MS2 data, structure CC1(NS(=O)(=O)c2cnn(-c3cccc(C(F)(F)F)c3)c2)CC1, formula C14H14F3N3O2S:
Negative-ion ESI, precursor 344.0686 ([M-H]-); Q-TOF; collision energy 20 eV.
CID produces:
* 183.0237;3 <C7H7N2O2S->
* 198.0509;2
* 209.0335;26 <C10H4F3N2->
* 211.0490;43 <C10H6F3N2->
* 212.0581;3
* 253.0967;4
* 317.0589;14 <C13H12F3N2O2S->
* 344.0687;100 <C14H13F3N3O2S->
